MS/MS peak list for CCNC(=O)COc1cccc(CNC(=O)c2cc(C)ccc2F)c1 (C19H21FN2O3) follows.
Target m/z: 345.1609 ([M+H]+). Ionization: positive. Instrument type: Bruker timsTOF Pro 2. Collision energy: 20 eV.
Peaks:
add_peak(192.1027, 100)  add_peak(121.0652, 11) [C8H9O+]  add_peak(345.1621, 7) [C19H22FN2O3+]  add_peak(137.0402, 6) [C8H6FO+]
Collision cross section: 173.1
